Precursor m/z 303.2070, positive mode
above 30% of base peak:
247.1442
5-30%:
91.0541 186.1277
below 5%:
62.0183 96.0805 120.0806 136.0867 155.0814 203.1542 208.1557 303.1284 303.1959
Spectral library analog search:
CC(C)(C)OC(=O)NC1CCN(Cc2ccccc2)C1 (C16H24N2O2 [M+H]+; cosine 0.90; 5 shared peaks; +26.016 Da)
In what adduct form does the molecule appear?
[M+H]+
Molecule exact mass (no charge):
302.1994
What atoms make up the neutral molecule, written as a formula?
C18H26N2O2
Which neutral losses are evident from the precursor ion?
C4H8 (butene) to 247.1442
Indicative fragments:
91.0541 = benzyl/tropylium
SMILES:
c1ccccc1CN1CC2(CCCN2C(=O)OC(C)(C)C)C1
Compound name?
tert-butyl 2-benzyl-2,5-diazaspiro[3.4]octane-5-carboxylate
Which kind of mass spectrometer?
Orbitrap ID-X
CE:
NCE 30
